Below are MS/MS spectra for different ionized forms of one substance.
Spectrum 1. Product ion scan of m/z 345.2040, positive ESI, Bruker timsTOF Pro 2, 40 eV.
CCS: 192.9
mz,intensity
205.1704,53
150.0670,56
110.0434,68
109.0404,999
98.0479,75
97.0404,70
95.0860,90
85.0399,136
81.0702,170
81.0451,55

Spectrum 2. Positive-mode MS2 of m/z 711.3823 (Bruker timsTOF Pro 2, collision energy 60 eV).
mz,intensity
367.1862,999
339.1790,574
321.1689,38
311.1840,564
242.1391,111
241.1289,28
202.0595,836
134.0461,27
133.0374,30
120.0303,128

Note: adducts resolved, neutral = 344.1967 from 345.2040 as [M+H]+, 344.1965 from 711.3823 as [2M+Na]+.
Question: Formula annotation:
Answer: C17H24N6O2
Question: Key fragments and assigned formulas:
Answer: from the [M+H]+ precursor, 109.0404 C5H5N2O+, 97.0404 C4H5N2O+, 95.0860 C7H11+, 85.0399 C3H5N2O+, 81.0702 C6H9+
Question: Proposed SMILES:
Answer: Cc1nnc(Cn2nnc(C(=O)NCCC3CC4CCC3C4)c2C)o1
